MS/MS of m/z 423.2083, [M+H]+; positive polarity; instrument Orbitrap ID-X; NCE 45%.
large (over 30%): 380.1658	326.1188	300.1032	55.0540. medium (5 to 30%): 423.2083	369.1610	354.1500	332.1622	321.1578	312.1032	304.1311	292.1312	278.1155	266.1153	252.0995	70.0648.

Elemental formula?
C21H26N8S
Identity:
KHK-IN-1
Please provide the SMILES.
CSc1ccccc1Nc1nc(N2CCNCC2)nc2c(NCC3CC3)ncnc12
